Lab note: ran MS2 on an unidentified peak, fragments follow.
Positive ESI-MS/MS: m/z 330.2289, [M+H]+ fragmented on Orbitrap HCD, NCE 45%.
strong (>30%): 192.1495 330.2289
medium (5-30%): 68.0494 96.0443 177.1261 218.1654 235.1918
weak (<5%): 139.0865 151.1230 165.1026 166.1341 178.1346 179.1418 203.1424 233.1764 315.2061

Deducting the [M+H]+ adduct from the precursor gives 330.2289 - 1.0073 = 329.2216 Da.
We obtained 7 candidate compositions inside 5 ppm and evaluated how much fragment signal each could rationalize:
C18H27N5O +0.2 ppm, 100%
C15H28FN5O2 -3.3 ppm, 91%
C16H32N3O2P -4.8 ppm, 90%
Fragment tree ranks C18H27N5O first (+0.2 ppm, RDBE 8).
Working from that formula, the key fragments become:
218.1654 C13H20N3+, loss of C5H8N2O
192.1495 C11H18N3+, loss of C7H10N2O
177.1261 C10H15N3+, loss of C8H13N2O
96.0443 C5H6NO+, loss of C13H22N4
68.0494 C4H6N+, loss of C14H22N4O
The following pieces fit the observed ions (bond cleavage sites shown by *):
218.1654 *CCN(CC*)c1cc(C(C)(C)C)nc(C)n1
96.0443 *Cc1coc(C)n1
Output: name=4-tert-butyl-2-methyl-6-{4-[(2-methyl-1,3-oxazol-4-yl)methyl]piperazin-1-yl}pyrimidine; formula=C18H27N5O; smiles=Cc1nc(N2CCN(Cc3coc(C)n3)CC2)cc(C(C)(C)C)n1
